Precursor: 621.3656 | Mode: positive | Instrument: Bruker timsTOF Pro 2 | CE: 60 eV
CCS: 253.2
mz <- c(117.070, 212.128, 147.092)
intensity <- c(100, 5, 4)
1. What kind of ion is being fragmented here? [2M+H]+
2. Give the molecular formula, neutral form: C18H22N4O
3. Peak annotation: 147.092 C9H11N2+, 117.070 C9H9+
4. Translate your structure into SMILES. Cn1cc(C2NC(=O)CCC2NCC=Cc2ccccc2)cn1
5. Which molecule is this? (5R,6S)-6-(1-methyl-1H-pyrazol-4-yl)-5-[(3-phenylprop-2-en-1-yl)amino]piperidin-2-one
